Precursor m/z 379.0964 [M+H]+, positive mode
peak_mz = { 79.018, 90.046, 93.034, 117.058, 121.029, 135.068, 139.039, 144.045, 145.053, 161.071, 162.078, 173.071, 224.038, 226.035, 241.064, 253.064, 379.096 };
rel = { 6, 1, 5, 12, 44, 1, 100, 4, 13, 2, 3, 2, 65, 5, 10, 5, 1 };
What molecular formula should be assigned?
C17H18N2O6S
Annotated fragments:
224.038 C10H10NO3S+; 139.039 C7H7O3+; 121.029 C7H5O2+
DBE:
10
Name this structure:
5-{[(1-methanesulfonyl-2,3-dihydro-1H-indol-5-yl)formamido]methyl}-2-methylfuran-3-carboxylic acid
Enter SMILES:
Cc1oc(CNC(=O)c2ccc3c(c2)CCN3S(C)(=O)=O)cc1C(=O)O
MS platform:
Bruker timsTOF Pro 2
Collision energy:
20/40/60 eV combined
Collision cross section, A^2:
196.9
